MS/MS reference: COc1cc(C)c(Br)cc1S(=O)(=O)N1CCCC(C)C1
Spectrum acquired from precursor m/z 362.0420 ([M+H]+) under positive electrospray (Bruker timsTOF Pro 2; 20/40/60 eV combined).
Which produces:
x=84.081 y=0.55 C5H10N+, x=89.039 y=0.22 C7H5+, x=90.047 y=0.52 C7H6+, x=91.054 y=0.45 C7H7+, x=92.063 y=0.46 C7H8+, x=98.097 y=0.97 C6H12N+, x=108.058 y=0.16, x=120.057 y=0.18 C8H8O+, x=168.966 y=0.46 C7H6Br+, x=214.970 y=0.09, x=262.938 y=0.27 C8H8BrO3S+, x=362.042 y=1.00 C14H21BrNO3S+
CCS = 193.0
